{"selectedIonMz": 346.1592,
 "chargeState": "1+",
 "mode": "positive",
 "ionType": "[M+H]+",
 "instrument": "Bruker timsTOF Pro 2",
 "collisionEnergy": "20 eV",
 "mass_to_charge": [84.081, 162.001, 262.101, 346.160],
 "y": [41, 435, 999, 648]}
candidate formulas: C13H26F3N3S2 (-0.3 ppm), C18H23N3O2S (+2.4 ppm), C15H21F2N3O4 (+5.5 ppm), C20H21F2NO2 (-6.1 ppm), C10H22ClF2N7O2 (+8.0 ppm); 58 CHNOPSFCl formulas within 10 ppm
formula: C18H23N3O2S
fragments: 262.101 C13H16N3OS+; 162.001 C8H4NOS+; 84.081 C5H10N+
diagnostic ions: 84.081 = tetrahydropyridinium (piperidine type)
smiles: CC(C)CC(=O)N1CCC(NC(=O)c2ccc3ncsc3c2)CC1
